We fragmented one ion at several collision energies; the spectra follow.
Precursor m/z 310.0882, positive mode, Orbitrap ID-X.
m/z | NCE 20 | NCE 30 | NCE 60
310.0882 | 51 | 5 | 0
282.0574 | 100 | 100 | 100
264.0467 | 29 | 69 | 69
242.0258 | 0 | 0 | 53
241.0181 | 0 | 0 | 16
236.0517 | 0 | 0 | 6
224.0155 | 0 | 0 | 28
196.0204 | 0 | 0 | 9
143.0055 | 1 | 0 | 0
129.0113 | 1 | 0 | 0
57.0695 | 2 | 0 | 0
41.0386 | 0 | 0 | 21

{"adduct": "[M+H]+", "fragments": "282.0574 C13H10F2NO4+, 264.0467 C13H8F2NO3+, 241.0181 C10H5F2NO4+, 224.0155 C10H4F2NO3+, 41.0386 C3H5+", "formula": "C15H13F2NO4", "class": "Quinolones and derivatives", "smiles": "CCOC(=O)c1cn2c3c(c(F)c(F)cc3c1=O)OCC2C"}
